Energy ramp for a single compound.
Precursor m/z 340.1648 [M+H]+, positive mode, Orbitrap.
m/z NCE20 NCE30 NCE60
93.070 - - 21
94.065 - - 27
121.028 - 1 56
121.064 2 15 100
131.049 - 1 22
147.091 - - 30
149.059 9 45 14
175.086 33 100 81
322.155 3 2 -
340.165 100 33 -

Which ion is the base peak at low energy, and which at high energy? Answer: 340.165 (C19H22N3O3+) and 121.064 (C8H9O+), respectively.
{"fragments": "175.086 C10H11N2O+; 149.059 C9H9O2+; 147.091 C9H11N2+; 131.049 C9H7O+; 121.064 C8H9O+; 121.028 C7H5O2+; 94.065 C6H8N+; 93.070 C7H9+", "formula": "C19H21N3O3", "smiles": "CCOc1ccccc1C(=O)NCCc1nc(-c2ccco2)cn1C"}
